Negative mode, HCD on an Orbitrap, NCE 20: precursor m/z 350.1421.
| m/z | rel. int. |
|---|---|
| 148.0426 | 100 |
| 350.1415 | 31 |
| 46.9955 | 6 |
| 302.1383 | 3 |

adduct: [M-H]-
neutral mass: 351.1504
precursor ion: C18H24NO4S-
fragments: 148.0426 C5H10NO2S-; 46.9955 CH3S-
formula: C18H25NO4S
rdbe: 7
class: Carboxylic acids and derivatives
smiles: CSCCC(NC(=O)Cc1ccc2c(c1)CCC(C)(C)O2)C(=O)O
